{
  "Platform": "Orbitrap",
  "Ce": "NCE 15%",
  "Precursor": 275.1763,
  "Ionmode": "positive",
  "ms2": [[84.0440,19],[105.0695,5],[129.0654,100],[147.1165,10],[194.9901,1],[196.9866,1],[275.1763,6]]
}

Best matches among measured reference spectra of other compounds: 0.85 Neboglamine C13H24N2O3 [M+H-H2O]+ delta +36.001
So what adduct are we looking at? [M+H]+
Assigned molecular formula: C16H22N2O2
Assign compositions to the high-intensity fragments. 147.1165 C11H15+, 129.0654 C5H9N2O2+, 105.0695 C8H9+, 84.0440 C4H6NO+
Moieties: amide; lactam; benzene ring
Can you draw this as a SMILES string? Cc1ccccc1CC(C)(C)NC(=O)C1CCC(=O)N1
So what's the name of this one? N-[2-methyl-1-(2-methylphenyl)propan-2-yl]-5-oxopyrrolidine-2-carboxamide
